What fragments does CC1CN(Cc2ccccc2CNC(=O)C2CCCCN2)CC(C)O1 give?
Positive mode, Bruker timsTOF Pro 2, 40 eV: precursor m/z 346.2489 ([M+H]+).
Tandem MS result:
intense, >30%: 84.0814, 105.0703, 120.0812, 148.0764, 218.1550 | moderate, 5-30%: 86.0969, 91.0548, 93.0706, 118.0656, 119.0494, 184.1125, 186.1281, 203.1546, 213.1393, 231.1503, 235.1811, 346.2500
